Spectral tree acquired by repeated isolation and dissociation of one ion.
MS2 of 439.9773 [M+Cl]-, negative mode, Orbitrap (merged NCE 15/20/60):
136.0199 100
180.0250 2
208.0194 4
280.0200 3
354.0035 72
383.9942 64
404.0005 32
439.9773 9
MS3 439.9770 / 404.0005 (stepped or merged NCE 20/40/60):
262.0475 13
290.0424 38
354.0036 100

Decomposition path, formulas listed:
C16H8ClF5NO4S-, minus ClH gives C16H7F5NO4S-
Formula: C16H8F5NO4S
Class: Organooxygen compounds / Ethers
Smiles: N#Cc1cc(F)cc(Oc2ccc3c(c2C(F)F)C(O)C(F)(F)S3(=O)=O)c1
Name: HIF-2alpha-IN-1
